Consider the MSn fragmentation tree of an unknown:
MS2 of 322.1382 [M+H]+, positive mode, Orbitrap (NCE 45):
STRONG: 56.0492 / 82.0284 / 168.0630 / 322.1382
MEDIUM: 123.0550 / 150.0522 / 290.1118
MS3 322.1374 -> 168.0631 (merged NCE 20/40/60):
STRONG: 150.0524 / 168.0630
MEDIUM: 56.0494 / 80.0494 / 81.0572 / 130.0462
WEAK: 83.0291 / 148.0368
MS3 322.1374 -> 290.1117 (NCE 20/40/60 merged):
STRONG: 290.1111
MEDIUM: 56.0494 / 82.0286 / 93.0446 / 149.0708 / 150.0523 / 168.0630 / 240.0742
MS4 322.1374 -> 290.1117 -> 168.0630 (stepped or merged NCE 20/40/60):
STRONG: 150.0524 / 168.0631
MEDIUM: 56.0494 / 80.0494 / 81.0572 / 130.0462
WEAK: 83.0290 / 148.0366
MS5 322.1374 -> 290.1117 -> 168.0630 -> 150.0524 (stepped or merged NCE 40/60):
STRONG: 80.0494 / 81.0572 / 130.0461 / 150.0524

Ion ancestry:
C13H19F3N3O3+ -(C7H10N2O2)-> C6H9F3NO+
C13H19F3N3O3+ -(CH4O)-> C12H15F3N3O2+ -(C6H6N2O)-> C6H9F3NO+ -(H2O)-> C6H7F3N+
What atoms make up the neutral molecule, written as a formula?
C13H18F3N3O3
Enter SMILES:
COCc1nc(OC)cc(N2CCC(O)(C(F)(F)F)CC2)n1
